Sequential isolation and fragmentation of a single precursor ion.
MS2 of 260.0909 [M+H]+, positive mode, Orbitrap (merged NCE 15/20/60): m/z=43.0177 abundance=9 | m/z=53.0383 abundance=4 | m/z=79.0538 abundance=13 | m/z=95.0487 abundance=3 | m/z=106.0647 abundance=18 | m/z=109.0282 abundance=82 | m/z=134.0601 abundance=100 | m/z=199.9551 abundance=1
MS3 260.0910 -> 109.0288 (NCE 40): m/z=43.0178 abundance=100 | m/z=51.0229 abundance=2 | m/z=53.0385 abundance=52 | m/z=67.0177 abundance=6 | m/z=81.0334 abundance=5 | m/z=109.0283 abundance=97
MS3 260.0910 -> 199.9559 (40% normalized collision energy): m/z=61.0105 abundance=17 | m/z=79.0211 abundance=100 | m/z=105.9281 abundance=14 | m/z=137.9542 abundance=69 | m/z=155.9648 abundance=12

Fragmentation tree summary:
C14H14NO4+ -(C8H9NO2)-> C6H5O2+
1. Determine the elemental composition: C14H13NO4
2. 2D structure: Cc1cccc(C(=O)O)c1NC(=O)c1ccoc1C
